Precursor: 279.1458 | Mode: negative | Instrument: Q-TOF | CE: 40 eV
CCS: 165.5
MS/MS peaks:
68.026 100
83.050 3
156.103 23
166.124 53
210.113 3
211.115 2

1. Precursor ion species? [M-H]-
2. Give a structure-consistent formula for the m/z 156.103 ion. C8H14NO2-
3. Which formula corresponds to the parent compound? C13H20N4O3
4. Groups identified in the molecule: carboxylic acid; amide; piperidine
5. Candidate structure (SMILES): O=C(O)CCC1CCCCN1C(=O)CCn1cncn1
